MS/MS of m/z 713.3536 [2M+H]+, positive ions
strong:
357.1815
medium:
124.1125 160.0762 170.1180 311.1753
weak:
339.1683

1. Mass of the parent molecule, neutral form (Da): 356.1736
2. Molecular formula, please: C20H24N2O4
3. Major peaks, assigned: 357.1815 C20H25N2O4+; 311.1753 C19H23N2O2+; 160.0762 C10H10NO+
4. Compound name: 1-(1-methyl-2-oxo-1,2,3,4-tetrahydroquinoline-4-carbonyl)-octahydro-1H-indole-2-carboxylic acid
5. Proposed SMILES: CN1C(=O)CC(C(=O)N2C(C(=O)O)CC3CCCCC32)c2ccccc21
6. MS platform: Bruker timsTOF Pro 2
7. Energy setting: stepped 20/40/60 eV
8. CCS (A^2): 261.7
